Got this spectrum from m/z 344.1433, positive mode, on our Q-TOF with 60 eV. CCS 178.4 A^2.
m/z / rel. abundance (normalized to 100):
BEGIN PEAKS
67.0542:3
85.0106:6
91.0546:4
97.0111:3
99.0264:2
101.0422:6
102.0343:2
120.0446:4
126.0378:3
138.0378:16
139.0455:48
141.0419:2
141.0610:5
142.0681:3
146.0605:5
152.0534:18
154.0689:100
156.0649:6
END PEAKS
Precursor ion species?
[M+H]+
What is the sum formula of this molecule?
C18H21N3O2S
Candidate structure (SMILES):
CCc1nc(CCNC(=O)C(C)Oc2ccccc2C#N)sc1C
